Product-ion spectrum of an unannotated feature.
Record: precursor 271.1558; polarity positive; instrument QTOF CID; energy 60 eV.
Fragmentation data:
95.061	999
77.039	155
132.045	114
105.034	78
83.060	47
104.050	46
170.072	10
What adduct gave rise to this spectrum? [M+H]+
Monoisotopic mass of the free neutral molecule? 270.1481
What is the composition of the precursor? C15H19N4O+
For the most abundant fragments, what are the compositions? 132.045 C8H6NO+, 95.061 C5H7N2+, 77.039 C6H5+
Give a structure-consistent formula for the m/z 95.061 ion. C5H7N2+
Neutral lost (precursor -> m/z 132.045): C7H13N3
Suggest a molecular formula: C15H18N4O
What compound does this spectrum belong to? N-cyclopropyl-2-{[(1-methyl-1H-imidazol-2-yl)methyl]amino}benzamide
What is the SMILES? Cn1ccnc1CNc1ccccc1C(=O)NC1CC1
